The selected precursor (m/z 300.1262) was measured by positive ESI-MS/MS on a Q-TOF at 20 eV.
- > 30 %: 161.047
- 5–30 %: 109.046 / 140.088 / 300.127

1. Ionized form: [M+H]+
2. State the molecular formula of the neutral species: C15H14FN5O
3. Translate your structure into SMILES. CN(Cc1ccccc1F)C(=O)Nc1nnc2ccccn12
